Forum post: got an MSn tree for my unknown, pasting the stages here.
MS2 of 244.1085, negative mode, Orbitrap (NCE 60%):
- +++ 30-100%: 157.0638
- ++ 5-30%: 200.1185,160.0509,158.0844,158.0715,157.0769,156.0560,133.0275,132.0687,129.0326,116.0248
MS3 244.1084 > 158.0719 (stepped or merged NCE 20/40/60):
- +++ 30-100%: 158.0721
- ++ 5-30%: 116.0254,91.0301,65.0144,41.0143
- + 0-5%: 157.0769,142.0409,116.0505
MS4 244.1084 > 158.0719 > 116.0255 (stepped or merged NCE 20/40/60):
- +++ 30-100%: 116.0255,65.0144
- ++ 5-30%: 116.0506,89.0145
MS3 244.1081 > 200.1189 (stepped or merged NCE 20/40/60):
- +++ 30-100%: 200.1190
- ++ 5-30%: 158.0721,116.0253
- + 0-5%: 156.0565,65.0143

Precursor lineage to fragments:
C13H14N3O2- -(C4H6O2)-> C9H8N3- -(C3H6)-> C6H2N3-
C13H14N3O2- -(CO2)-> C12H14N3-
1. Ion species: [M-H]-
2. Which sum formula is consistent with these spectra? C13H15N3O2
3. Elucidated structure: CC(C)n1ncc2c(C(=O)O)cc(C3CC3)nc21
